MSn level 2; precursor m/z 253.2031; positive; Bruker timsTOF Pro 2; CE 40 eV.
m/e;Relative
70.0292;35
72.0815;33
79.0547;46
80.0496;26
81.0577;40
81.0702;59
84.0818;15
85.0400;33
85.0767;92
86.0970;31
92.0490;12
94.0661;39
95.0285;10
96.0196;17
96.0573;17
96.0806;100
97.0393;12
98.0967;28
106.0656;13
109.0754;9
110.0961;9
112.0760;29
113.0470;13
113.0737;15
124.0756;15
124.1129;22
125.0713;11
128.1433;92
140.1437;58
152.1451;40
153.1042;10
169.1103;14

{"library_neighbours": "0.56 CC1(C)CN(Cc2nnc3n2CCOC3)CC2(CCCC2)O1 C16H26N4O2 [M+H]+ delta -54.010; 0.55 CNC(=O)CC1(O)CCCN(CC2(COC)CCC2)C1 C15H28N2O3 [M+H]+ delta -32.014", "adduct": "[M+H]+", "candidate_formulas": "C10H25FN4O2 (-1.3 ppm), C13H24N4O (+3.2 ppm)", "formula": "C13H24N4O", "fragments": "140.1437 C9H18N+; 128.1433 C8H18N+; 96.0806 C6H10N+; 94.0661 C6H8N+; 81.0702 C6H9+; 81.0577 C5H7N+; 79.0547 C6H7+; 72.0815 C4H10N+", "smiles": "CCCCN(CCCC)C(=O)c1cnnn1CC", "name": "N,N-dibutyl-1-ethyl-1H-1,2,3-triazole-5-carboxamide"}
